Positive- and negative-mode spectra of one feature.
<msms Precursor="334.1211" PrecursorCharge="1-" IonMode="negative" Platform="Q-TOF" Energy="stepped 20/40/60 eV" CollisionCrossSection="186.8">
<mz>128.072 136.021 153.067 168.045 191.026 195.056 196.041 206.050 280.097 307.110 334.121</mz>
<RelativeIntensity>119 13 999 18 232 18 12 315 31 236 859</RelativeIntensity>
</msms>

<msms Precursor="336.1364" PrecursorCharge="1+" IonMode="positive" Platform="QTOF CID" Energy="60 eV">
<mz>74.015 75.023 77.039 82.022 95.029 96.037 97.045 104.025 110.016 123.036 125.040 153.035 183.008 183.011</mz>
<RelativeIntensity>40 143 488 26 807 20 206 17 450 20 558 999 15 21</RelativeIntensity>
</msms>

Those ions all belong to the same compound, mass 335.1284 from 334.1211 as [M-H]-; 335.1291 from 336.1364 as [M+H]+.
Assigned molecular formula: C16H18FN3O4. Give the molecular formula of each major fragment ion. from the [M+H]+ precursor, 153.035 C8H6FO2+, 125.040 C7H6FO+, 97.045 C6H6F+, 95.029 C6H4F+, 77.039 C6H5+. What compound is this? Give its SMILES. COc1ccc(C(=O)NCc2nnc(C3CCCOC3)o2)cc1F.
